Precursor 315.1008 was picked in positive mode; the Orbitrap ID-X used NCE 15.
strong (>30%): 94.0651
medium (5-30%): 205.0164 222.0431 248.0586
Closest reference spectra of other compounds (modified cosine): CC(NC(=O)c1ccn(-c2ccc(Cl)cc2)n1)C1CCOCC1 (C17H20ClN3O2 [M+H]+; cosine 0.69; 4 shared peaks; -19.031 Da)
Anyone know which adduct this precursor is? [M+H]+
Which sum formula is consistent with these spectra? C16H15ClN4O
For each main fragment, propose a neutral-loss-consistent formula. 222.0431 C10H9ClN3O+; 205.0164 C10H6ClN2O+; 94.0651 C6H8N+
Note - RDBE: 11
Canonical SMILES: CC(NC(=O)c1cn[nH]c1-c1cccc(Cl)c1)c1ccc[nH]1
